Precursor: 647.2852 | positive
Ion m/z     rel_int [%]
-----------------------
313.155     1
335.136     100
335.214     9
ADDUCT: [2M+Na]+
NEUTRAL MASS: 312.1474
FORMULA: C18H20N2O3
PRECURSOR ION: C36H40N4NaO6+
FRAGMENTS: 335.136 C18H20N2NaO3+
INSTRUMENT: Bruker timsTOF Pro 2
COLLISION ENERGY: 20 eV
CCS: 255.8
